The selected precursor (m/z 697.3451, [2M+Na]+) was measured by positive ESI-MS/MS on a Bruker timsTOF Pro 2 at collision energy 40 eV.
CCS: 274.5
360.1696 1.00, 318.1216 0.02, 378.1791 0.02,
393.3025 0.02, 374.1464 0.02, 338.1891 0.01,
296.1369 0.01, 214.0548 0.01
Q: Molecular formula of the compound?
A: C20H23N3O2
Q: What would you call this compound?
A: 1-cyclopropyl-4-[6-(propan-2-yloxy)pyridine-3-carbonyl]-1,2,3,4-tetrahydroquinoxaline
Q: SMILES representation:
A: CC(C)Oc1ccc(C(=O)N2CCN(C3CC3)c3ccccc32)cn1
